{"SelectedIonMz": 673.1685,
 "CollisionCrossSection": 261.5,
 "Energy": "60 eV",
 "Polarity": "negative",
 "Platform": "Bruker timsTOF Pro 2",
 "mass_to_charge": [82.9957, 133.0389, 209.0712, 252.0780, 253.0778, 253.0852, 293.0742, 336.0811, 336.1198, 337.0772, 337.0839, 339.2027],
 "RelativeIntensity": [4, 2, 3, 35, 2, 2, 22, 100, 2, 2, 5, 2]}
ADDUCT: [2M-H]-
NEUTRAL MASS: 337.0885
FORMULA: C18H15N3O2S
FRAGMENTS: 336.0811 C18H14N3O2S-, 252.0780 C14H10N3O2-, 82.9957 C4H3S-
SMILES: c1cnccc1CNC(=O)c1ccc(NC(=O)c2ccsc2)cc1
NAME: N-(4-{[(pyridin-4-yl)methyl]carbamoyl}phenyl)thiophene-3-carboxamide
